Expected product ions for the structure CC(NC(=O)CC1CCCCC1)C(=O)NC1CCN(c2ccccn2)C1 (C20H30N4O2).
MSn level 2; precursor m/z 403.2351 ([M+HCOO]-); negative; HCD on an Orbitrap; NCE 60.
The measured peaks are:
41.9981 29
44.9977 621
86.0607 22
87.0559 498
93.0453 37
107.0611 72
127.0872 173
140.1078 27
162.1032 80
216.1138 21
233.1404 999
